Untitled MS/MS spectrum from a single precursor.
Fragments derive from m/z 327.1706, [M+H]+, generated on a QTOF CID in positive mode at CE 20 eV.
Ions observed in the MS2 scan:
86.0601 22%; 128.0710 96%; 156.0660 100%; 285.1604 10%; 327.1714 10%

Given [M+H]+, one obtains M = 327.1706 - 1.0073 = 326.1633 Da.
Formula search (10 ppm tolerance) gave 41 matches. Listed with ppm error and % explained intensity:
C19H22N2O3 +0.9 ppm, 100%
C12H22N8OS -1.2 ppm, 100%
C9H20F2N8O3 +2.1 ppm, 100%
C16H23FN2O4 -2.6 ppm, 100%
C14H23ClN6O +3.5 ppm, 100%
Candidate C19H22N2O3 preferred (+0.9 ppm, RDBE 10); candidates such as C12H22N8OS achieve the same coverage only with more heteroatom kinds.
Interpreting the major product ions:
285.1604 C17H21N2O2+, loss of ketene (C2H2O)
156.0660 C7H10NO3+, loss of C12H13N
128.0710 C6H10NO2+, loss of C13H13NO
86.0601 C4H8NO+, loss of C15H15NO2
Portions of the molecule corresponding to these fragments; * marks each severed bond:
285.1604 *N1CC(O)CC1C(=O)NCCc1cccc2ccccc12
156.0660 *C(=O)C1CC(O)CN1C(C)=O
128.0710 *C1CC(O)CN1C(C)=O
86.0601 *C1CC(O)CN1*
So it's CC(=O)N1CC(O)CC1C(=O)NCCc1cccc2ccccc12, which fits C19H22N2O3.
